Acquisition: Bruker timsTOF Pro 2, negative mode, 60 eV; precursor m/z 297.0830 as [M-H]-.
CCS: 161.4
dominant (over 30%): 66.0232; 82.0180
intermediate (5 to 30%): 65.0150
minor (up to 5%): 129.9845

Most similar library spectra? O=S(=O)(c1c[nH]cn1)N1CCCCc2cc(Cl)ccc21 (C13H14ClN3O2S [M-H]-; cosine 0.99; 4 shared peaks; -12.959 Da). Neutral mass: 298.0900. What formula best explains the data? C12H15FN4O2S. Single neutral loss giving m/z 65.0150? C9H13FN2O2S. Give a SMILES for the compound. c1(NS(=O)(=O)c2c[nH]cn2)c(F)cccc1NCCC. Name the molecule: N-[2-fluoro-6-(propylamino)phenyl]-1H-imidazole-4-sulfonamide.
